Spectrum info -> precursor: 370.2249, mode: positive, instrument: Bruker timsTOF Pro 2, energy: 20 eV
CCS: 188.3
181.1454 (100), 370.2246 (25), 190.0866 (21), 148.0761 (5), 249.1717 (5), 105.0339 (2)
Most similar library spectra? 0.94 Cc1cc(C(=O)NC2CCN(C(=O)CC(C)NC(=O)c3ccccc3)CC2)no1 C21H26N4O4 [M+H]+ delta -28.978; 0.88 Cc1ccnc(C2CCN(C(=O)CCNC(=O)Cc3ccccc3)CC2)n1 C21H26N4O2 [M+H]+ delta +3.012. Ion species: [M+H]+. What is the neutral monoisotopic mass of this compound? 369.2165. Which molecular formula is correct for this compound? C20H27N5O2. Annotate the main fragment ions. 249.1717 C13H21N4O+; 190.0866 C11H12NO2+; 181.1454 C9H17N4+; 148.0761 C9H10NO+. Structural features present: amide; benzene ring; piperidine. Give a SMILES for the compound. c1(C(=O)NC(C)CC(=O)N2CCC(c3n[nH]c(CC)n3)CC2)ccccc1.
